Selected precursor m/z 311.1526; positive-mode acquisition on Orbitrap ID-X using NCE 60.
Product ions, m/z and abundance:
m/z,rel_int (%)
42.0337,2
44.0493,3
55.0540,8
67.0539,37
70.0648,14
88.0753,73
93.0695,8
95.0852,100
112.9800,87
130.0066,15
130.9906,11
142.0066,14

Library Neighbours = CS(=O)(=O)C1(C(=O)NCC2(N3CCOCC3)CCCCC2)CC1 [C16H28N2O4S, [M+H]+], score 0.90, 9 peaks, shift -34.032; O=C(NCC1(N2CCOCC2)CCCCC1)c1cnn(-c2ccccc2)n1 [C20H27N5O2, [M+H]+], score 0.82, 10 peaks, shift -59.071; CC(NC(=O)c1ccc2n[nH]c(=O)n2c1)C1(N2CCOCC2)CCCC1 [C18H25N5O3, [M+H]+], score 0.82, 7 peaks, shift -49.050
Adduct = [M+H]+
Candidate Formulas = C12H24FN2O4P (-1.4 ppm), C13H24ClFN2O3 (-2.0 ppm), C14H22N4O2S (-3.3 ppm), C14H28ClO3P (-3.7 ppm), C14H19FN4O3 (+3.9 ppm); 15 CHNOPSFCl formulas within 5 ppm
Formula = C14H22N4O2S
Precursor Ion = C14H23N4O2S+
Fragments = 142.0066 C4H4N3OS+; 130.0066 C3H4N3OS+; 112.9800 C3HN2OS+; 95.0852 C7H11+; 93.0695 C7H9+; 88.0753 C4H10NO+; 70.0648 C4H8N+; 67.0539 C5H7+
Smiles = O=C(NCC1(N2CCOCC2)CCCCC1)c1cnsn1
